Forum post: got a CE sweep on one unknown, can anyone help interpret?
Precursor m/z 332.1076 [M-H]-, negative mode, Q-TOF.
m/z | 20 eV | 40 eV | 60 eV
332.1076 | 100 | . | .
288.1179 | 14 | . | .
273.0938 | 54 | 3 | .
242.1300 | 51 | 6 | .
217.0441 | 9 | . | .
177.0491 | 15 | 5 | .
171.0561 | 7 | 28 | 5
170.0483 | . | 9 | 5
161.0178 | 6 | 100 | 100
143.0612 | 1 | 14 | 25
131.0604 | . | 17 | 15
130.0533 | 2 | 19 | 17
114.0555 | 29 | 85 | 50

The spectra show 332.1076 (C16H18N3O3S-) as the strongest signal at low energy, with 161.0178 (C8H5N2S-) taking its place at high energy.
fragments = 288.1179 C15H18N3OS-, 242.1300 C14H16N3O-, 177.0491 C9H9N2S-, 171.0561 C10H7N2O-, 161.0178 C8H5N2S-, 143.0612 C9H7N2-, 131.0604 C8H7N2-, 130.0533 C8H6N2-
formula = C16H19N3O3S
smiles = CSCc1nc2ccccc2n1CC(=O)N1CCCC1C(=O)O
name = (2R)-1-(2-{2-[(methylsulfanyl)methyl]-1H-1,3-benzodiazol-1-yl}acetyl)pyrrolidine-2-carboxylic acid
